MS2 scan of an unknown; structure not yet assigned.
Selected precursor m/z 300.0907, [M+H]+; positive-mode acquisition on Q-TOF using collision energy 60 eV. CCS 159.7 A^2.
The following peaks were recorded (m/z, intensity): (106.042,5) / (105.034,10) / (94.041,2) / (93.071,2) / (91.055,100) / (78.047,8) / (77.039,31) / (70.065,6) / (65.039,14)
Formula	C13H17NO5S
Smiles	C1CCC(C(=O)O)N1S(=O)(=O)c1cc(C)ccc1OC
Name	(2S)-1-(2-methoxy-5-methylbenzenesulfonyl)pyrrolidine-2-carboxylic acid
